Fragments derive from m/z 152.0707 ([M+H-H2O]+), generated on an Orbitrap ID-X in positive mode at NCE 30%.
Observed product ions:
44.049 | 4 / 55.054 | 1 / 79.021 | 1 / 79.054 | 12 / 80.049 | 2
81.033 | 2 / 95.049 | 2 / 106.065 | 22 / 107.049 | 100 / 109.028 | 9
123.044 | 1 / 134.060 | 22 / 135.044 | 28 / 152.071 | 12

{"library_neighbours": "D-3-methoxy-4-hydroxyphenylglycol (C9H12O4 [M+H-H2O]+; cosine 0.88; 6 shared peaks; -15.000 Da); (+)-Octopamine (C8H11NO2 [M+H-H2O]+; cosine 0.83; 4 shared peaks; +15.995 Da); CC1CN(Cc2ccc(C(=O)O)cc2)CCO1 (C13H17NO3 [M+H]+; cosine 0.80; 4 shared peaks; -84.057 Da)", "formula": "C8H11NO3", "fragments": "135.044 C8H7O2+, 134.060 C8H8NO+, 107.049 C7H7O+, 106.065 C7H8N+, 79.054 C6H7+", "class": "Benzenediols", "smiles": "c1(C(O)CN)ccc(O)c(O)c1", "name": "norepinephrine"}
